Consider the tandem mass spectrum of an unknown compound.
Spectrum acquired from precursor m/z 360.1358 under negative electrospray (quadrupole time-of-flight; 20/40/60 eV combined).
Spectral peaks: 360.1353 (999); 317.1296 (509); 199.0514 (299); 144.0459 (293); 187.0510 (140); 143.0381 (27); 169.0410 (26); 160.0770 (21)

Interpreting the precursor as [M-H]- gives M = 360.1358 + 1.0073, i.e. 361.1431 Da.
81 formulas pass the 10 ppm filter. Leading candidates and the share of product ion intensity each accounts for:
C14H19N9OS -0.7 ppm, 100%
C21H19N3O3 +1.2 ppm, 100%
C18H20FN3O4 -2.0 ppm, 100%
Tied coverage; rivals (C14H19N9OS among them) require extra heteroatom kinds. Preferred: C21H19N3O3, +1.2 ppm, RDBE 14.
Subformula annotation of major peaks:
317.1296 C20H17N2O2-, loss of isocyanic acid (CHNO)
199.0514 C11H7N2O2-, loss of C10H11NO
187.0510 C10H7N2O2-, loss of C11H11NO
144.0459 C9H6NO-, loss of C12H12N2O2
Substructures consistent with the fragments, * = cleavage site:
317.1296 *C1CN(C(=O)c2c[nH]c(=O)c3ccccc23)CC1c1ccccc1
187.0510 *N(*)C(=O)c1c[nH]c(=O)c2ccccc12
144.0459 *c1c[nH]c(=O)c2ccccc12
It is rac-(3R,4S)-1-(1-oxo-1,2-dihydroisoquinoline-4-carbonyl)-4-phenylpyrrolidine-3-carboxamide, C21H19N3O3; SMILES string NC(=O)C1CN(C(=O)c2c[nH]c(=O)c3ccccc23)CC1c1ccccc1.
